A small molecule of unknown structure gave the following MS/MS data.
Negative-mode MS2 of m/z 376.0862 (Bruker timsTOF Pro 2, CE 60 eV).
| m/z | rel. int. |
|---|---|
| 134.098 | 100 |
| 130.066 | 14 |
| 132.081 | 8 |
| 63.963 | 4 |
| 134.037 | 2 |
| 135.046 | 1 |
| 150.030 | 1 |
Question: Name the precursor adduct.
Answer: [M-H]-
Question: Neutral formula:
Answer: C18H19NO6S
Question: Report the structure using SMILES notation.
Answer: c1(C(=O)O)cc(S(=O)(=O)N(C)c2ccc(C)cc2C)cc2c1OCCO2
Question: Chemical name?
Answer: 7-[(2,4-dimethylphenyl)(methyl)sulfamoyl]-2,3-dihydro-1,4-benzodioxine-5-carboxylic acid
